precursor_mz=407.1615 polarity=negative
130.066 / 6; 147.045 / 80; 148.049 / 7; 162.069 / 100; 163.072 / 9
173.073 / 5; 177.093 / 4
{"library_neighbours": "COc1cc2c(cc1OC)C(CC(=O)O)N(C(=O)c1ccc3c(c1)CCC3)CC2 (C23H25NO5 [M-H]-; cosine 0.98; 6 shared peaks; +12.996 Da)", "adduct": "[M-H]-", "formula": "C23H24N2O5", "precursor_ion": "C23H23N2O5-", "fragments": "177.093 C11H13O2-; 173.073 C10H9N2O-; 162.069 C10H10O2-; 147.045 C9H7O2-; 130.066 C9H8N-", "groups": "carboxylic acid, amide, methoxy, benzene ring, indole", "smiles": "COc1cc2c(cc1OC)C(CC(=O)O)N(C(=O)c1cn(C)c3ccccc13)CC2", "instrument": "Bruker timsTOF Pro 2", "collision_energy": "40 eV", "ccs": "203.0"}
